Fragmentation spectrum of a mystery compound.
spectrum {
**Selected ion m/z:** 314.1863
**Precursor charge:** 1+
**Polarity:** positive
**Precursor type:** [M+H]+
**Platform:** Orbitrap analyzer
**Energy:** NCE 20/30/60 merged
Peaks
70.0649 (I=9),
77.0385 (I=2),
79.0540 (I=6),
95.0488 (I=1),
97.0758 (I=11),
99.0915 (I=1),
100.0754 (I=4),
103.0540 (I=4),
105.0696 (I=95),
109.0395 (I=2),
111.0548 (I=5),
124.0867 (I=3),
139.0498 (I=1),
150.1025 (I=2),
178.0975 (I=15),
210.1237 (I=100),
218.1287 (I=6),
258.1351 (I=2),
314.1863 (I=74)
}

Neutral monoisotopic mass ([M+H]+): 314.1863 - 1.0073 = 313.1790 Da
With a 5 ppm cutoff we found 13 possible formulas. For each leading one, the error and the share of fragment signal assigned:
C18H23N3O2 0.0 ppm, 100%
C11H23N9S -2.2 ppm, 87%
C15H24FN3O3 -3.7 ppm, 97%
Preferred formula C18H23N3O2 -- 0.0 ppm, RDBE 9, strongest fragment support.
Identify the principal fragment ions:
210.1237 C10H16N3O2+, loss of C8H8
178.0975 C9H12N3O+, loss of C9H12O
124.0867 C6H10N3+, loss of C12H14O2
111.0548 C5H7N2O+, loss of C13H17NO
105.0696 C8H9+, loss of C10H15N3O2
103.0540 C8H7+, loss of C10H17N3O2
97.0758 C5H9N2+, loss of C13H15NO2
79.0540 C6H7+, loss of C12H17N3O2
70.0649 C4H8N+, loss of C14H16N2O2; pyrrolinium (proline/pyrrolidine immonium)
Candidate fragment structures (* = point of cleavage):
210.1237 *n1c(N2CCCC2)nc(COC)cc1=O
105.0696 *Cc1ccccc1C
103.0540 *Cc1ccccc1C
79.0540 *c1ccccc1*
Confirmed: n1c(COC)cc(=O)n(Cc2ccccc2C)c1N1CCCC1 (C18H23N3O2).
